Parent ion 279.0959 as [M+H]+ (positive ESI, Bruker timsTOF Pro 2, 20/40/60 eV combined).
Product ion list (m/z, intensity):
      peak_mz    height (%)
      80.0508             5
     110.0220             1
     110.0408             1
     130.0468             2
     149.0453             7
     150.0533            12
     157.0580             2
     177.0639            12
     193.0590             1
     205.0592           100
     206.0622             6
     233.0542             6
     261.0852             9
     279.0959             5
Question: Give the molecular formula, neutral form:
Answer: C11H13F3N2O3
Question: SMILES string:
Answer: CCOCC(=O)Nc1cccn(CC(F)(F)F)c1=O
